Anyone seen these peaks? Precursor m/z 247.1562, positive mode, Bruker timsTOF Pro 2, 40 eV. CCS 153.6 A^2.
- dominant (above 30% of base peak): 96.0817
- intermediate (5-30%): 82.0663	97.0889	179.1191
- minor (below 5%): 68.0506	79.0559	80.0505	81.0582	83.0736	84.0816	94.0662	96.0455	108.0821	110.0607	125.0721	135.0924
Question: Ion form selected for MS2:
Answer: [M+H]+
Question: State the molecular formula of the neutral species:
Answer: C13H18N4O
Question: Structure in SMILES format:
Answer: Cc1cc(CN2CCCC2Cn2cccn2)no1
